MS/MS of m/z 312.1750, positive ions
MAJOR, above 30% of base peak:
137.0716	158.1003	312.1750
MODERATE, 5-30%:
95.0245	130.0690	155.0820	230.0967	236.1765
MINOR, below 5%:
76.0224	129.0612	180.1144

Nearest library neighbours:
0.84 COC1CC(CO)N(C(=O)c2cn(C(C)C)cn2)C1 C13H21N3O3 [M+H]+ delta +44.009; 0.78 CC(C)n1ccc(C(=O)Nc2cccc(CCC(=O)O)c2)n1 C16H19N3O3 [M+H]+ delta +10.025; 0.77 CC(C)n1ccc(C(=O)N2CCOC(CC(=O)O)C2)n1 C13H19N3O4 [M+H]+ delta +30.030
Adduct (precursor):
[M+H]+
Molecular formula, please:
C15H25N3O2S
Precursor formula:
C15H26N3O2S+
Identify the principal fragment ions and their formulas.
236.1765 C13H22N3O+; 230.0967 C9H16N3O2S+; 158.1003 C8H16NS+; 137.0716 C7H9N2O+; 95.0245 C4H3N2O+
Structure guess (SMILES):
CCC1(CC)CN(C(=O)c2cnn(C(C)C)c2)CCS1=O
Instrument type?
Bruker timsTOF Pro 2
Collision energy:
20 eV
Collision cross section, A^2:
172.8
